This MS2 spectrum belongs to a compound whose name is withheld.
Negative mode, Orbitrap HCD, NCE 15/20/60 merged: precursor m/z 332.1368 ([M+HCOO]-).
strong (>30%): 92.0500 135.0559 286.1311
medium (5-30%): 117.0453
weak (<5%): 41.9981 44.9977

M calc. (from [M+HCOO]-): 332.1368 - 44.9982 = 287.1386 Da
9 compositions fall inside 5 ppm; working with C14H17N5O2 (+1.3 ppm; RDBE 9).
Given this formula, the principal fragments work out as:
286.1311 C14H16N5O2-, loss of formic acid from the adduct (CH2O2)
135.0559 C7H7N2O-, loss of C8H11N3O3
117.0453 C7H5N2-, loss of C8H13N3O4
92.0500 C6H6N-, loss of C9H12N4O4
41.9981 CNO-, loss of C14H18N4O3; cyanate
Assign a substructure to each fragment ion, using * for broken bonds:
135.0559 *Nc1ccc(C(N)=O)cc1
92.0500 *Nc1ccc(*)cc1
Record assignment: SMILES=Cc1cc(CNC(=O)Nc2ccc(C(N)=O)cc2)n(C)n1; formula=C14H17N5O2
Closely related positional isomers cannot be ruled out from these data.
